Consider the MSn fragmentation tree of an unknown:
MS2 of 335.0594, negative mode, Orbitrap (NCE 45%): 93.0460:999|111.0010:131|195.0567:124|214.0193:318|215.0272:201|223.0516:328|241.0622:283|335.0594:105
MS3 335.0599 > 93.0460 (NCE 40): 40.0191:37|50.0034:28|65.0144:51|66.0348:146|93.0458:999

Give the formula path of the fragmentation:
C19H12ClN2O2- -(C14H7ClO2)-> C5H5N2-
Adduct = [M-H]-
Formula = C19H13ClN2O2
Smiles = O=C(Nc1ccncc1)c1ccccc1C(=O)c1ccc(Cl)cc1
